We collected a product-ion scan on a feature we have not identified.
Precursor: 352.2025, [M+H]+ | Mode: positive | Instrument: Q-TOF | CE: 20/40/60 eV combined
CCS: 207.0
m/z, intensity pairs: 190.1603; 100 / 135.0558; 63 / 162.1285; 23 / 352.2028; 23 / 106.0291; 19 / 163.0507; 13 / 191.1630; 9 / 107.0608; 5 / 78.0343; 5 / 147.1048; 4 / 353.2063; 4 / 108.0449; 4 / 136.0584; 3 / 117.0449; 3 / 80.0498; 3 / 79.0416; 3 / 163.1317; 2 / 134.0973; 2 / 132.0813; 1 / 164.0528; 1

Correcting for [M+H]+, the parent compound comes out at 352.2025 - 1.0073 = 351.1952 Da.
Tolerance 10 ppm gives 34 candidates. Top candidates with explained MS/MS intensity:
C21H25N3O2 +1.6 ppm, 97%
C18H26FN3O3 -1.7 ppm, 97%
C18H29N3O2S -8.0 ppm, 97%
Coverage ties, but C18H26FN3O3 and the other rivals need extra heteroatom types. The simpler C21H25N3O2 is right (+1.6 ppm; RDBE 11).
The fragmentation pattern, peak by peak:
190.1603 C13H20N+, loss of C8H6N2O2
163.0507 C8H7N2O2+, loss of C13H19N
162.1285 C11H16N+, loss of C10H10N2O2
135.0558 C7H7N2O+, loss of C14H19NO
107.0608 C6H7N2+, loss of C15H19NO2
106.0291 C6H4NO+, loss of C15H22N2O
78.0343 C5H4N+, loss of C16H22N2O2
Suggested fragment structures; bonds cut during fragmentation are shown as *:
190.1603 *N1CCCc2cc(C(C)(C)C)ccc21
163.0507 *C(=O)CNC(=O)c1cccnc1
135.0558 *CNC(=O)c1cccnc1
106.0291 *C(=O)c1cccnc1
Formula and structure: C21H25N3O2; CC(C)(C)c1ccc2c(c1)CCCN2C(=O)CNC(=O)c1cccnc1
